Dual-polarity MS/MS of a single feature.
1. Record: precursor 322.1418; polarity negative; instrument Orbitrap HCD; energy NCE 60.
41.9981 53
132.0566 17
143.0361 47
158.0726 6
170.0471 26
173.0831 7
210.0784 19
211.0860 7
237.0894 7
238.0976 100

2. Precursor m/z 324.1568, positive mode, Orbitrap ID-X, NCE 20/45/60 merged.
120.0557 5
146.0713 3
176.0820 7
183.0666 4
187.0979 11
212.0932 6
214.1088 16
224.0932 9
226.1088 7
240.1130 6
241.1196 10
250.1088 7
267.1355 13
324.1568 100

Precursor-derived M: 323.1491 from 322.1418 as [M-H]-, 323.1495 from 324.1568 as [M+H]+.
Give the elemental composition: C16H17N7O. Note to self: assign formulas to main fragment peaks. from the [M+H]+ precursor, 267.1355 C14H15N6+, 250.1088 C14H12N5+, 241.1196 C12H13N6+, 224.0932 C12H10N5+, 120.0557 C6H6N3+. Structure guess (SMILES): O=C1NCCC1n1cc(Nc2nccn3nc(C4CC4)cc23)cn1.
